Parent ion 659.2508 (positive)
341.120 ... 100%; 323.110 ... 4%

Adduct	[2M+Na]+
Neutral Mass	318.1304
Formula	C13H17F3N4O2
Instrument	Bruker timsTOF Pro 2
Collision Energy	stepped 20/40/60 eV
Ccs	242.1
